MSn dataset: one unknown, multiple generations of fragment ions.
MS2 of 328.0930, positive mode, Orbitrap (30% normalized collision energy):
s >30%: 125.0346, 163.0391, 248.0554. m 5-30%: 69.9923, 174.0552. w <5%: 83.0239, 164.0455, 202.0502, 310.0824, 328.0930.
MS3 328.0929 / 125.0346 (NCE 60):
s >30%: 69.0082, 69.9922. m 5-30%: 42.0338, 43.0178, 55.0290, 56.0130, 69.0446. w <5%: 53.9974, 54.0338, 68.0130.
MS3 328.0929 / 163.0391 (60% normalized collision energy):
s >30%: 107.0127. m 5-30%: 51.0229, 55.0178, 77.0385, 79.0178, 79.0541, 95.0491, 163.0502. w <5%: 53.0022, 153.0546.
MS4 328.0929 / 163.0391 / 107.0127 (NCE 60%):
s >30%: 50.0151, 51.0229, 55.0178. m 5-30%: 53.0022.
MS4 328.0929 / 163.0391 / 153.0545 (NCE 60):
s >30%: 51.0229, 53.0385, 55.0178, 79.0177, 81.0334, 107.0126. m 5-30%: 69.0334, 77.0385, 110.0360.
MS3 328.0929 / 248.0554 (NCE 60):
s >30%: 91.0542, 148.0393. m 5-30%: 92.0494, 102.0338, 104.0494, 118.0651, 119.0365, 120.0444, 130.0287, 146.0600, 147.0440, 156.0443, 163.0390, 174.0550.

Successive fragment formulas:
C16H14N3O5+, minus C11H9NO3 gives C5H5N2O2+
Adduct: [M+H]+
Formula: C16H13N3O5
Smiles: c12ccc(-c3cc(C(=O)Nc4cc(C)on4)no3)cc1OCCO2
Name: 5-(2,3-dihydro-1,4-benzodioxin-6-yl)-N-(5-methyl-1,2-oxazol-3-yl)-1,2-oxazole-3-carboxamide
